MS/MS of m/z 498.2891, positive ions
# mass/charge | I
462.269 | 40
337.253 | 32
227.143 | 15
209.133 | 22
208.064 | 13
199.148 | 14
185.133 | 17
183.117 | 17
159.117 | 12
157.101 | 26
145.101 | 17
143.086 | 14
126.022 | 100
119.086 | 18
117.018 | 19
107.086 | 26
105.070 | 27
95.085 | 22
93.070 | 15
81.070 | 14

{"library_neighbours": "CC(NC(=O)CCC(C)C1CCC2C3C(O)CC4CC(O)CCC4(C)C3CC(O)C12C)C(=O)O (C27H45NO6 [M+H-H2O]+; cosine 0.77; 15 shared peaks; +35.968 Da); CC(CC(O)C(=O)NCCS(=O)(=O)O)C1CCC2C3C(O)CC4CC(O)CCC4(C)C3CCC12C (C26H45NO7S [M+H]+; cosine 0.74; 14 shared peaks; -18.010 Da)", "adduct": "[M+H-H2O]+", "formula": "C26H45NO7S", "fragments": "462.269 C26H40NO4S+; 337.253 C24H33O+; 157.101 C12H13+; 126.022 C2H8NO3S+; 119.086 C9H11+; 107.086 C8H11+; 105.070 C8H9+; 95.085 C7H11+", "rdbe": "5", "class": "Lipids and lipid-like molecules / Steroids and steroid derivatives", "np_class": "Terpenoids > Steroids", "smiles": "CC(CCC(=O)NCCS(=O)(=O)O)C1CCC2C3C(O)CC4CC(O)CCC4(C)C3CC(O)C12C", "instrument": "Orbitrap ID-X, MSn scans merged into one pseudo-MS2", "collision_energy": "NCE 15/20/40/60 merged"}
